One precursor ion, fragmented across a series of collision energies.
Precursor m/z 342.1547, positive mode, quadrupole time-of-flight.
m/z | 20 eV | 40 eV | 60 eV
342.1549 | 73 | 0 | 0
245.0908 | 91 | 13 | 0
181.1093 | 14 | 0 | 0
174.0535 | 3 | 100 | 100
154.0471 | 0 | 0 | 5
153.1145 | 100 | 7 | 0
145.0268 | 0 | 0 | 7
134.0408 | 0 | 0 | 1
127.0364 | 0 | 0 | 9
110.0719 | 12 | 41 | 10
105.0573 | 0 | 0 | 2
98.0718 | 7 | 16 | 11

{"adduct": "[M+H]+", "fragments": "245.0908 C11H12F3N2O+; 181.1093 C8H13N4O+; 174.0535 C8H7F3N+; 98.0718 C4H8N3+", "formula": "C15H18F3N5O", "smiles": "Cc1nnc(CN(C)CC(=O)Nc2cccc(C(F)(F)F)c2)n1C", "name": "2-{[(4,5-dimethyl-4H-1,2,4-triazol-3-yl)methyl](methyl)amino}-N-[3-(trifluoromethyl)phenyl]acetamide"}
